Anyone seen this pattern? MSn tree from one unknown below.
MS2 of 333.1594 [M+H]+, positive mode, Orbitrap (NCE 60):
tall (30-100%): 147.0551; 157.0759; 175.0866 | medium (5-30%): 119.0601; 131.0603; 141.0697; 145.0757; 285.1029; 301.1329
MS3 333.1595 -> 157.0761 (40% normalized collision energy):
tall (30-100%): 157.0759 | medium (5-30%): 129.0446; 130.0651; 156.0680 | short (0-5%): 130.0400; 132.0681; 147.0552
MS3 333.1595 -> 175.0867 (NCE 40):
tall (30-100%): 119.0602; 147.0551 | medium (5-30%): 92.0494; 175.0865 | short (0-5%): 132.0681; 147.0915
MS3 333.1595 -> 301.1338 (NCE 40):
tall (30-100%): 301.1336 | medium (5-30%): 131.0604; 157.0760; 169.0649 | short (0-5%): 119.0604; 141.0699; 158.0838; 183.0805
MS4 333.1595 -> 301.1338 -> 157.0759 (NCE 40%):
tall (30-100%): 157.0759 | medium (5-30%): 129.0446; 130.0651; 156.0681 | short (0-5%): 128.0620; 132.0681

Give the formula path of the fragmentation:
C21H21N2O2+ -(C11H12O2)-> C10H9N2+
C21H21N2O2+ -(C11H10O)-> C10H11N2O+
C21H21N2O2+ -(CH4O)-> C20H17N2O+ -(C10H8O)-> C10H9N2+
1. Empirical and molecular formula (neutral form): C21H20N2O2
2. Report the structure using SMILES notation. c1cccc2c(OCCn3c(COC)nc4ccccc43)cccc12
